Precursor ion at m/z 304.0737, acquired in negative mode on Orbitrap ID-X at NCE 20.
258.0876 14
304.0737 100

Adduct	[M-H]-
Formula	C16H16ClNO3
